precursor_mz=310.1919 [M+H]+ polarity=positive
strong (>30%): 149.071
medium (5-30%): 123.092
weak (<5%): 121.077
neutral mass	309.1841
candidate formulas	C19H23N3O (+1.7 ppm), C17H28NO2P (-3.7 ppm), C11H27N5O3S (+3.8 ppm), C18H28ClNO (-4.3 ppm), C12H28N3O4P (+9.3 ppm); 16 CHNOPSFCl formulas within 10 ppm
formula	C19H23N3O
fragments	149.071 C8H9N2O+; 123.092 C7H11N2+; 121.077 C7H9N2+
smiles	CC1(CNC(=O)Nc2ccc(C)nc2C)Cc2ccccc2C1
instrument	Bruker timsTOF Pro 2
collision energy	40 eV
ccs	176.3
